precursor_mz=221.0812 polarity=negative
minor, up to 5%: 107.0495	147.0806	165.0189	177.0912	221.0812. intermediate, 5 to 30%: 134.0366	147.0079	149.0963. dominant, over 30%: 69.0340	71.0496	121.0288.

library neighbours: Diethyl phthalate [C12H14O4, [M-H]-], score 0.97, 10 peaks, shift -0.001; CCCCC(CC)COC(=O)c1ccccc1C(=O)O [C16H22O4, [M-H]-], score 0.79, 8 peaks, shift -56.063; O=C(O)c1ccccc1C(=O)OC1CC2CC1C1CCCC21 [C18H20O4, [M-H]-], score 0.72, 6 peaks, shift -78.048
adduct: [M-H]-
neutral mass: 222.0892
formula: C12H14O4
class: Benzenoids / Benzene and substituted derivatives
name: Monobutyl phthalate
smiles: c1(C(=O)OCCCC)ccccc1C(=O)O
reported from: Oecophylla smaragdina
instrument: Orbitrap ID-X
collision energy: NCE 30%
